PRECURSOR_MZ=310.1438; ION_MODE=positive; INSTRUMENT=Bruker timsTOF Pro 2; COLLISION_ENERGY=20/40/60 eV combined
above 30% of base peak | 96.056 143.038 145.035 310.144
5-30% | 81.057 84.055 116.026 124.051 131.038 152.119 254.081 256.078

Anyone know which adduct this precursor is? [M+H]+
Neutral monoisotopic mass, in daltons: 309.1356
Elemental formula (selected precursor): C14H21ClN5O+
Give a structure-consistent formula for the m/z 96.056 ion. C4H6N3+
Losses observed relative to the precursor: C4H8 (butene) to 254.081
Deduce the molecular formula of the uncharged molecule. C14H20ClN5O
Which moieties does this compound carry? amide, pyrazole, aryl chloride
2D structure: CCCCn1nccc1NC(=O)Cn1nc(C)c(Cl)c1C
